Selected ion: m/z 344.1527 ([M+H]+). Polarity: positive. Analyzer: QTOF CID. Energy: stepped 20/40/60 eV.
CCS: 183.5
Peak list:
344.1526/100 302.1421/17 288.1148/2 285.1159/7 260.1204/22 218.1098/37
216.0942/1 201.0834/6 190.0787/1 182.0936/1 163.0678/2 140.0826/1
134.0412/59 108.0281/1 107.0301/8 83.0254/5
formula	C17H18FN5O2
smiles	CC(=O)NC1(c2nc(C)no2)CCN(Cc2cc(C#N)ccc2F)C1
